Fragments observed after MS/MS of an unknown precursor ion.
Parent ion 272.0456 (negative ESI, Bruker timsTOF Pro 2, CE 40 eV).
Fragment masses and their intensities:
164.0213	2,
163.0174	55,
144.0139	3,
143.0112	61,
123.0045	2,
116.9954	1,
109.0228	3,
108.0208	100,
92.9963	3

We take [M-H]-, so the intact neutral weighs 272.0456 + 1.0073 = 273.0529 Da.
Formula: C11H7F4N3O, +1.3 ppm, RDBE 8 (one of 34 candidates at 10 ppm).
Diagnostic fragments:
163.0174 C7H3F4-, loss of C4H3N3O
143.0112 C7H2F3-, loss of C4H4FN3O
108.0208 C4H2N3O-, loss of C7H4F4
This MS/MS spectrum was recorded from O=C(Nc1cc[nH]n1)c1cccc(C(F)(F)F)c1F, which has the formula C11H7F4N3O.
